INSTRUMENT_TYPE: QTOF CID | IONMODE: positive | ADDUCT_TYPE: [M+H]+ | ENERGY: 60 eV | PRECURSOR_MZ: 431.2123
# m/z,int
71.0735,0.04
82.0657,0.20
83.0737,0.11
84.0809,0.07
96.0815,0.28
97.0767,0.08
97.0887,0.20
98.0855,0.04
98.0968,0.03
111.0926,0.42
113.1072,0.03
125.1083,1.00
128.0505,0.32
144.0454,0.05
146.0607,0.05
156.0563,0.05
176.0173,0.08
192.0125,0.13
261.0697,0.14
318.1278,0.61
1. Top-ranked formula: C22H30N4O3S
2. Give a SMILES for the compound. CC(C(=O)N1CCCCC1)N1CCCN(S(=O)(=O)c2cccc3cnccc23)CC1
